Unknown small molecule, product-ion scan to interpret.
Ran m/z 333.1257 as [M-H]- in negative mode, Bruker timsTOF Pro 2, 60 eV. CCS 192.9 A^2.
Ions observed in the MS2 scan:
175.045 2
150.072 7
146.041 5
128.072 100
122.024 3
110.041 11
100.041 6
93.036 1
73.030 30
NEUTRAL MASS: 334.1329
FRAGMENTS: 128.072 C6H10NO2-, 110.041 C6H5FN-, 73.030 C3H5O2-
FORMULA: C17H19FN2O4
RDBE: 9
GROUPS: carboxylic acid, amide, lactam, benzene ring, aryl fluoride
SMILES: C(C)(C(=O)O)N(C(=O)C1CCN(c2ccc(F)cc2)C1=O)C1CC1
